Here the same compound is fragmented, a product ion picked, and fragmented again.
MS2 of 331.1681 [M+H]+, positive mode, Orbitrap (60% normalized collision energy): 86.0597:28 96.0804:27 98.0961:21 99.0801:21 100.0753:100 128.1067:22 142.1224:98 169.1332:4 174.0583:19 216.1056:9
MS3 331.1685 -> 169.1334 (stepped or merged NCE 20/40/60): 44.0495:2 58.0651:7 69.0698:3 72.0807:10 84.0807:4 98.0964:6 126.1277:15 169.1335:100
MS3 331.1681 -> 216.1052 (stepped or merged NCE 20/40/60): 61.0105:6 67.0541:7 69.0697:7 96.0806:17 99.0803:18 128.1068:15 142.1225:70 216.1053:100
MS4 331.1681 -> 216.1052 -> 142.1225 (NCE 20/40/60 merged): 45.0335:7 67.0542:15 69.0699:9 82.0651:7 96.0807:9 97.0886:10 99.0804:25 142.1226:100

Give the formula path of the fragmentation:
C15H27N2O4S+ -(C5H9NO2)-> C10H18NO2S+ -(C2H2OS)-> C8H16NO+
{"formula": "C15H26N2O4S", "smiles": "COC1CN(C(=O)CSCC(=O)N2CCOCC2)CCC1C"}
